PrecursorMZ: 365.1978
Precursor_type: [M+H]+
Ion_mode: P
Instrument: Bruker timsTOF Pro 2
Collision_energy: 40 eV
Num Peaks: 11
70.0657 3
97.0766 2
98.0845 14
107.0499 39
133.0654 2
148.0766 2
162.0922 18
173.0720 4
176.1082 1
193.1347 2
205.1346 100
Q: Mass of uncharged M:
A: 364.1899
Q: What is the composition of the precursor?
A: C21H25N4O2+
Q: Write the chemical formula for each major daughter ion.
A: 205.1346 C12H17N2O+, 162.0922 C10H12NO+, 107.0499 C7H7O+
Q: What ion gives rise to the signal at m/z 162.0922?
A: C10H12NO+
Q: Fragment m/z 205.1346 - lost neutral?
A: C9H8N2O
Q: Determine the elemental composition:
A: C21H24N4O2
Q: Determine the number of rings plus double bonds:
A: 12
Q: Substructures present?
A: phenol, tertiary amine, benzene ring, piperazine, pyrimidine
Q: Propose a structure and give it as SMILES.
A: O=c1[nH]c(CCN2CCN(Cc3cccc(O)c3)CC2)nc2ccccc12
